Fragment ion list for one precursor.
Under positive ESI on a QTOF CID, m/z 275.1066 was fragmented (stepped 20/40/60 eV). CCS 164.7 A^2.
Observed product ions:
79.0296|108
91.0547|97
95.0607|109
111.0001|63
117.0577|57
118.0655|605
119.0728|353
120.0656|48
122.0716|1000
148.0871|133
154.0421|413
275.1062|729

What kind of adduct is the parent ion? [M+H]+. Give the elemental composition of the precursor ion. C14H16ClN4+. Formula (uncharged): C14H15ClN4. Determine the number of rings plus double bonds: 9. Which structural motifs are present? aniline nitrogen, benzene ring, piperazine, aryl chloride. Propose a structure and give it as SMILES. Clc1cccc(N2CCN(c3cnccn3)CC2)c1.
